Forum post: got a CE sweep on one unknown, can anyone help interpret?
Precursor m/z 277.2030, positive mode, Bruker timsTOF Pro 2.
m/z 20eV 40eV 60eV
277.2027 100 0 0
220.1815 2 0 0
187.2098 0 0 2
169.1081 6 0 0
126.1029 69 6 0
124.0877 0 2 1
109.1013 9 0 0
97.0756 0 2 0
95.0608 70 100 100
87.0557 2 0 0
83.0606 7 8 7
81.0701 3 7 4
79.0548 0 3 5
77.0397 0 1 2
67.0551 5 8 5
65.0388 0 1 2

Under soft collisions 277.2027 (C15H25N4O+) leads; under hard collisions 95.0608 (C5H7N2+) leads.
Precursor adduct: [M+H]+
What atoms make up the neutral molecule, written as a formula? C15H24N4O
Structural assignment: n1c(CN(C)C(=O)NC(C2CCC2)C2CC2)ccn1C
